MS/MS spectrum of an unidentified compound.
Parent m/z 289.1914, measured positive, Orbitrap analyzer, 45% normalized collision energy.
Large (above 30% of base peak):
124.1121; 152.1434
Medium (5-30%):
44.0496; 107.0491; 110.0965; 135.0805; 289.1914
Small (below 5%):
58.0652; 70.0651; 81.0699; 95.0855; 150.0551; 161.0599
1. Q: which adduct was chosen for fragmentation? [M+H]+
2. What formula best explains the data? C17H24N2O2
3. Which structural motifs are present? amide, tertiary amine, benzene ring, pyrrolidine
4. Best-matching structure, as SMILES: NC(=O)c1ccc(OCCCN2CC3CCCC3C2)cc1
